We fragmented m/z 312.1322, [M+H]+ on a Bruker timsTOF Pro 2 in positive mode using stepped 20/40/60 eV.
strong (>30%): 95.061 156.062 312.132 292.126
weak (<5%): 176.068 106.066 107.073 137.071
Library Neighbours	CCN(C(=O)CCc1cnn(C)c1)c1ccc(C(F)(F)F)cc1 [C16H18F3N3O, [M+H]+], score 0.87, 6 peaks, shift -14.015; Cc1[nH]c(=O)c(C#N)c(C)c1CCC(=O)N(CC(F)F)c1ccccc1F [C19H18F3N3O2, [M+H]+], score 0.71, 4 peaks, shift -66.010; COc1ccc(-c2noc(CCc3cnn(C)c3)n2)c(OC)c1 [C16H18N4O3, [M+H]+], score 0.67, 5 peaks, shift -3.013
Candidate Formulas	C15H16F3N3O (+1.2 ppm), C11H18N7O2P (-3.3 ppm), C10H17N9OS (-8.9 ppm); 36 CHNOPSFCl formulas within 10 ppm
Formula	C15H16F3N3O
Smiles	Cc1cc(NC(=O)CCc2cnn(C)c2)ccc1C(F)(F)F
